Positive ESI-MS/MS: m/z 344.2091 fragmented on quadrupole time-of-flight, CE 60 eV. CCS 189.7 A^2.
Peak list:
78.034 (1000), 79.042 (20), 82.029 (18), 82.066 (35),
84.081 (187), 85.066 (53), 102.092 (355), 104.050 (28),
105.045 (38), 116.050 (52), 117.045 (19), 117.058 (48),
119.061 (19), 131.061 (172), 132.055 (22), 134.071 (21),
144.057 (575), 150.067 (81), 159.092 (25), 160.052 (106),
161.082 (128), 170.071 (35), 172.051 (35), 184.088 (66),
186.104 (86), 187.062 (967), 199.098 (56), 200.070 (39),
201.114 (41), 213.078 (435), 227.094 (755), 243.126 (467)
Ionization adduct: [M+H]+
Neutral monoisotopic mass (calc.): 343.2008
Precursor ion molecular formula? C18H26N5O2+
Fragment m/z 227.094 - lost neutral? C6H15NO
Which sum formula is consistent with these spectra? C18H25N5O2
Deduced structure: CC(C)(C)c1cc(NC(=O)N2CCCC2CO)n(-c2ccccn2)n1
Which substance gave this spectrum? N-[3-tert-butyl-1-(pyridin-2-yl)-1H-pyrazol-5-yl]-2-(hydroxymethyl)pyrrolidine-1-carboxamide
